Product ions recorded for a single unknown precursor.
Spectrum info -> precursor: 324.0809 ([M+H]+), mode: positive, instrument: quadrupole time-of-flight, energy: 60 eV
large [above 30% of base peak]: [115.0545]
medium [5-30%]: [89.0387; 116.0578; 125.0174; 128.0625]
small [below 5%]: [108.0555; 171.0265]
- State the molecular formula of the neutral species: C17H13N3O2S
- Structure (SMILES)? Cn1cc(-c2ncc(C(=O)OCC#Cc3ccccc3)s2)cn1
- What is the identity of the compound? 3-phenylprop-2-yn-1-yl 2-(1-methyl-1H-pyrazol-4-yl)-1,3-thiazole-5-carboxylate
